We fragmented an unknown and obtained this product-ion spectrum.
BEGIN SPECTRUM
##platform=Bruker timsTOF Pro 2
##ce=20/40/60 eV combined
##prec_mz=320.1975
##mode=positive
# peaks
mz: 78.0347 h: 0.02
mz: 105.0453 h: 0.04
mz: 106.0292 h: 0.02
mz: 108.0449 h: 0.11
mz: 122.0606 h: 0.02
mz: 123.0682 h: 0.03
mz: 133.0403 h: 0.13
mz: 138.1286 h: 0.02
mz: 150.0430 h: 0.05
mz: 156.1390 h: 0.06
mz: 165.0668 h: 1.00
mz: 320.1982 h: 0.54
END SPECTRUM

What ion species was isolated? [M+H]+. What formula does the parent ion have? C17H26N3O3+. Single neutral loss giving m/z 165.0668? C9H17NO. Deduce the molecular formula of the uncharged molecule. C17H25N3O3. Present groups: methoxy, urea, pyridine, morpholine. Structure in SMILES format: COc1ccc(CNC(=O)N2CC(C)(C)OC3CCCC32)cn1. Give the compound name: (4aR,7aR)-N-[(6-methoxypyridin-3-yl)methyl]-2,2-dimethyl-octahydrocyclopenta[b][1,4]oxazine-4-carboxamide.
